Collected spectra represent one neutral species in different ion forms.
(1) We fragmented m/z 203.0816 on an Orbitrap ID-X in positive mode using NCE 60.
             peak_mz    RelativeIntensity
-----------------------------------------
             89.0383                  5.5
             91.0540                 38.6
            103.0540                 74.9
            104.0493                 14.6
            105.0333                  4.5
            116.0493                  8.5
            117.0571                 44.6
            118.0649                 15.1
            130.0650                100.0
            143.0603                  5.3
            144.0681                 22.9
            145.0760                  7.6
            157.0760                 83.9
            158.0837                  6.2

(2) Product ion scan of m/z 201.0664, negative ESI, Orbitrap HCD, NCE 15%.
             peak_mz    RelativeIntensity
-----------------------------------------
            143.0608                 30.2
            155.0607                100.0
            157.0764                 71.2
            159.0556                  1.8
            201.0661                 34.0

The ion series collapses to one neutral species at 202.0743 from 203.0816 as [M+H]+, 202.0737 from 201.0664 as [M-H]-.
Question: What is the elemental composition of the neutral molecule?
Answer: C11H10N2O2
Question: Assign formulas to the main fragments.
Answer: from the [M+H]+ precursor, 158.0837 C10H10N2+; 157.0760 C10H9N2+; 145.0760 C9H9N2+; 144.0681 C9H8N2+; 143.0603 C9H7N2+
Question: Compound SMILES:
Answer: n1(CC(=O)O)cncc1-c1ccccc1
